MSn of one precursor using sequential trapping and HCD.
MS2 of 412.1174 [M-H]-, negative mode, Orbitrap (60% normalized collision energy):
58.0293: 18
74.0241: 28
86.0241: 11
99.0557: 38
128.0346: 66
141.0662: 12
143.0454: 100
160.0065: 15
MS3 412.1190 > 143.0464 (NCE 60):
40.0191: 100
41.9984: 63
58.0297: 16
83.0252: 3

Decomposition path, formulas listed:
C17H22N3O7S- -(C12H15NO4S)-> C5H7N2O3-
FORMULA: C17H23N3O7S
SMILES: NC(CCC(=O)NC(CSCc1ccc(O)cc1)C(=O)NCC(=O)O)C(=O)O
NAME: S-(4-Hydroxybenzyl)glutathione
